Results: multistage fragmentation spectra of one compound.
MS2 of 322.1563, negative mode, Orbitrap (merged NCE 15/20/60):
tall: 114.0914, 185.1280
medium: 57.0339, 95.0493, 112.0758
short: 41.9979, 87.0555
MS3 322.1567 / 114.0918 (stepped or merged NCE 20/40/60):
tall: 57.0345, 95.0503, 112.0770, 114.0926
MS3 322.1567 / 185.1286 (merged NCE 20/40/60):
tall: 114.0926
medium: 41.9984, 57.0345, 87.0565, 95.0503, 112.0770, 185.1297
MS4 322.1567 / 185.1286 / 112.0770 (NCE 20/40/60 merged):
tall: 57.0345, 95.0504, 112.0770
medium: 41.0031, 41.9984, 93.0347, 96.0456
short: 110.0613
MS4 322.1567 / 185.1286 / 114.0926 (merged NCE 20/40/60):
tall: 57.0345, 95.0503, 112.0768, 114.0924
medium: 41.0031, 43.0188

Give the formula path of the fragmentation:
C16H21FN3O3-, minus C10H9FN2O2 gives C6H12NO-
C16H21FN3O3-, minus C7H4FNO gives C9H17N2O2-, minus C3H7NO gives C6H10NO-
C16H21FN3O3-, minus C7H4FNO gives C9H17N2O2-, minus C3H5NO gives C6H12NO-
Adduct	[M-H]-
Formula	C16H22FN3O3
Smiles	c1cc(NC(=O)OC2CCCC(NC(=O)NCC)C2)ccc1F
Name	3-(3-Ethylureido)cyclohexyl (4-fluorophenyl)carbamate
